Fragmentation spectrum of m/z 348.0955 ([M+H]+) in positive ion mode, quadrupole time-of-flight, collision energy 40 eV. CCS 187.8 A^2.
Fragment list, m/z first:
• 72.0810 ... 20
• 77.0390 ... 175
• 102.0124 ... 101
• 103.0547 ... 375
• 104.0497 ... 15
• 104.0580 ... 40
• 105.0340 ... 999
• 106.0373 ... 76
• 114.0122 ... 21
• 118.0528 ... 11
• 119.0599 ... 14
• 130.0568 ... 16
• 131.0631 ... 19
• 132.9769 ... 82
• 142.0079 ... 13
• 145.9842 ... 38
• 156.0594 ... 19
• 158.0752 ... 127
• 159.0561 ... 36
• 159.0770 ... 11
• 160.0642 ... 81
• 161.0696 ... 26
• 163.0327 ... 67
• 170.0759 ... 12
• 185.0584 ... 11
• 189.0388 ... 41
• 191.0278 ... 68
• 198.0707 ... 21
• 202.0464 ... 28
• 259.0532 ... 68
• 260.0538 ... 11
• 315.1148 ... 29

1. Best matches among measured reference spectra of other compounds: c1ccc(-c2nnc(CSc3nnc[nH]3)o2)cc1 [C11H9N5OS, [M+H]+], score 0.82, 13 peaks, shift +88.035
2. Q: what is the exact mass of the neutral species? 347.0875
3. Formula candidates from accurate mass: C10H21NO10S (-1.1 ppm), C15H17N5OS2 (+2.2 ppm), C14H21NO5S2 (+6.1 ppm), C11H19F2NO7S (+9.2 ppm); 87 CHNOPSFCl formulas within 10 ppm
4. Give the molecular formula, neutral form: C15H17N5OS2
5. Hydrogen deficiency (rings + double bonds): 10
6. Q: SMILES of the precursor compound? CC(C)CNc1nnc(SCc2nnc(-c3ccccc3)o2)s1
